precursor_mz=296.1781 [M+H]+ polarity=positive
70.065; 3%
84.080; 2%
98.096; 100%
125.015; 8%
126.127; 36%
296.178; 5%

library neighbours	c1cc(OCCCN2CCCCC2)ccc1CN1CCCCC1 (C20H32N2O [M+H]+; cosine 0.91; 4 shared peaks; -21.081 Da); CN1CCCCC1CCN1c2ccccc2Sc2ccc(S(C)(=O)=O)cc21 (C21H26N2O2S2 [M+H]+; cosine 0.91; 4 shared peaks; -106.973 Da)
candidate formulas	C13H27FNO3P (-1.5 ppm), C17H26ClNO (+1.8 ppm), C8H22FN9S (+1.8 ppm), C16H26NO2P (+2.4 ppm), C15H22FN3O2 (+4.1 ppm); 8 CHNOPSFCl formulas within 5 ppm
formula	C17H26ClNO
precursor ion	C17H27ClNO+
fragments	126.127 C8H16N+, 125.015 C7H6Cl+, 98.096 C6H12N+, 70.065 C4H8N+
diagnostic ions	125.015 = chlorobenzyl, 84.080 = tetrahydropyridinium (piperidine type)
smiles	Clc1ccc(CCCOCCCN2CCCCC2)cc1
name	Pitolisant
instrument	Orbitrap ID-X
collision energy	NCE 45%
